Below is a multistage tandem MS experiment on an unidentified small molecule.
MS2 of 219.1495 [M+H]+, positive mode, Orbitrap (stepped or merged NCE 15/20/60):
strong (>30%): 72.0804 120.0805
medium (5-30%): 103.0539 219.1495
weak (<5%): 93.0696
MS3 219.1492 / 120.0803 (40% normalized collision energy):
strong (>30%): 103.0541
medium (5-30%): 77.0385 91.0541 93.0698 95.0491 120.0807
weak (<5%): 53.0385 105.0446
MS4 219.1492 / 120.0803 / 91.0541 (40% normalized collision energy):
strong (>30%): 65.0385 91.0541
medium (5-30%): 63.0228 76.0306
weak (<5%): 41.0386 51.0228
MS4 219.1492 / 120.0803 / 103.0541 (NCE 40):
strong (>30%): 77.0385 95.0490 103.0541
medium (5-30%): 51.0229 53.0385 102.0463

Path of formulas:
C13H19N2O+, minus C5H9NO gives C8H10N+, minus CH3N gives C7H7+
C13H19N2O+, minus C5H9NO gives C8H10N+, minus H3N gives C8H7+
{"formula": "C13H18N2O", "smiles": "CN1C(=O)C(Cc2ccccc2)NC1(C)C"}
